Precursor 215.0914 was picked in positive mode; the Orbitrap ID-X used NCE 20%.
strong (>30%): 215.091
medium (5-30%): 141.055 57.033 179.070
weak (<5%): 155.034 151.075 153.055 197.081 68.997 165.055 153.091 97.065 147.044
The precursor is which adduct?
[M+H]+
Calc. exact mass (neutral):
214.0841
Determine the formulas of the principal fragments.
179.070 C10H11O3+; 141.055 C7H9O3+; 57.033 C3H5O+
Neutral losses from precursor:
H4O2 (two waters) to 179.070, C3H6O2 (C3H6O2 (methyl acetate or propionic acid)) to 141.055
Give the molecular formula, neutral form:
C10H14O5
Classification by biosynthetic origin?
Polyketides; Cyclic polyketides
Annotation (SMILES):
CCC(O)c1oc(=O)cc(OC)c1CO
Structure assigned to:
(-)-annularin C
In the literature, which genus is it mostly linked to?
Annulusmagnus
